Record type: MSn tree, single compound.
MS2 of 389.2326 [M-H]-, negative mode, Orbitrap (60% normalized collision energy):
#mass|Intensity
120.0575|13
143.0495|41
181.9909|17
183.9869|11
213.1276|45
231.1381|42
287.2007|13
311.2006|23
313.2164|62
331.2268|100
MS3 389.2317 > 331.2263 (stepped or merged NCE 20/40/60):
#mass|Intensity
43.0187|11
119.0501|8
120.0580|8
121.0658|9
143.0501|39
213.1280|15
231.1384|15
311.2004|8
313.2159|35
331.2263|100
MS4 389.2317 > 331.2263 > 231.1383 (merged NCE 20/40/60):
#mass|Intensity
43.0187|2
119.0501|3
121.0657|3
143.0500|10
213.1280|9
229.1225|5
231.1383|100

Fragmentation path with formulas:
C23H33O5- -(C2H2O2)-> C21H31O3- -(C6H12O)-> C15H19O2-
Q: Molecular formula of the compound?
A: C23H34O5
Q: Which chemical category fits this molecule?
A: Benzenoids > Benzene and substituted derivatives > Phenoxyacetic acid derivatives
Q: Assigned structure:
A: c1ccc2c(c1OCC(=O)O)CC1CC(O)C(CCC(O)CCCCC)C1C2
Q: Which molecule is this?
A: Treprostinil
